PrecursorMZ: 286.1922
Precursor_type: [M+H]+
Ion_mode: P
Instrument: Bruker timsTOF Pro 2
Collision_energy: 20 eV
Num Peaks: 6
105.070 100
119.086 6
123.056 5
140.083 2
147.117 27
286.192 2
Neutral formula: C17H23N3O
Propose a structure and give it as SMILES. Cc1cc(C(=O)NCc2ccccc2CC(C)C)nn1C
Compound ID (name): 1,5-dimethyl-N-{[2-(2-methylpropyl)phenyl]methyl}-1H-pyrazole-3-carboxamide
